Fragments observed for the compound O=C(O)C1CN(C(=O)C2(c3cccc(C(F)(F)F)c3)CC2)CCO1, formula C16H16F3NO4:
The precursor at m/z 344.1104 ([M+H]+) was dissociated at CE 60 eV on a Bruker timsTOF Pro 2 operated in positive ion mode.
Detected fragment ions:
115.055 (25), 116.062 (46), 125.040 (3), 133.045 (2), 134.052 (3), 145.045 (49), 159.042 (7), 163.036 (3), 164.044 (34), 165.051 (100), 183.043 (9), 185.058 (9)
CCS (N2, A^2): 171.4
